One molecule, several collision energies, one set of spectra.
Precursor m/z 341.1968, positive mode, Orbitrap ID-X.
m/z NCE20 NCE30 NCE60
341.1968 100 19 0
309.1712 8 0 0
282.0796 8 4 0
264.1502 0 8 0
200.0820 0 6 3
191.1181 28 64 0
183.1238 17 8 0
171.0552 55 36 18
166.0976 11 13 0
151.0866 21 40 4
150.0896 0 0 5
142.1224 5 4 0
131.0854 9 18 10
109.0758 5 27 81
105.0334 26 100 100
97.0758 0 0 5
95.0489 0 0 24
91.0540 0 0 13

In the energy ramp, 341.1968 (C19H25N4O2+) starts as the base peak and 105.0334 (C7H5O+) ends as it.
adduct: [M+H]+
fragments: 191.1181 C11H15N2O+; 171.0552 C10H7N2O+; 166.0976 C8H12N3O+; 151.0866 C8H11N2O+; 109.0758 C6H9N2+; 105.0334 C7H5O+; 95.0489 C6H7O+
formula: C19H24N4O2
smiles: c1cccc(C(=O)N2CCN(C(=O)CCc3cnn(C)c3C)CC2)c1
